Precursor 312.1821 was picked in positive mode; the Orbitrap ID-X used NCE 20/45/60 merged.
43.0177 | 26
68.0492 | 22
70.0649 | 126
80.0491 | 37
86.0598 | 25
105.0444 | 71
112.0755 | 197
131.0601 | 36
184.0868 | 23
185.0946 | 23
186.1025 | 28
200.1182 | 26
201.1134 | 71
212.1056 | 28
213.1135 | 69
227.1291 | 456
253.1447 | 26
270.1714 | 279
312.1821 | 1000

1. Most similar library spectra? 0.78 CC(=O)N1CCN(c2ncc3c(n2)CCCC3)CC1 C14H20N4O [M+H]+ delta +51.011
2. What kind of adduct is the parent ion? [M+H]+
3. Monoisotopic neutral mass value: 311.1746
4. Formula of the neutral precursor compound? C17H21N5O
5. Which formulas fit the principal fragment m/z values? 270.1714 C15H20N5+; 227.1291 C13H15N4+; 213.1135 C12H13N4+; 201.1134 C11H13N4+; 112.0755 C6H10NO+; 105.0444 C6H5N2+; 80.0491 C5H6N+; 70.0649 C4H8N+
6. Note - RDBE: 10
7. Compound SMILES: CCc1cc(N2CCN(C(C)=O)CC2)nc(-c2ccncc2)n1
8. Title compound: 1-{4-[6-ethyl-2-(pyridin-4-yl)pyrimidin-4-yl]piperazin-1-yl}ethan-1-one
